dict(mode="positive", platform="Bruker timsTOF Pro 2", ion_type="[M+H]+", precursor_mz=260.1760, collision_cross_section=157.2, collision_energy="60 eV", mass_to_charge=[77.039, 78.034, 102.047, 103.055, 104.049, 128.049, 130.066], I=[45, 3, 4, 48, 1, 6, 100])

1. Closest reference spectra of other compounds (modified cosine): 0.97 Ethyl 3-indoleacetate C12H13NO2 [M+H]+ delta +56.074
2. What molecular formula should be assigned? C15H21N3O
3. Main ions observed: 130.066 C9H8N+, 128.049 C9H6N+, 77.039 C6H5+
4. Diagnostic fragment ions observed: 77.039 = phenyl
5. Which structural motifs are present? secondary amine; tertiary amine; benzene ring; indole; morpholine
6. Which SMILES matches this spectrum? CN1CCOC(CNCc2cccc3[nH]ccc23)C1
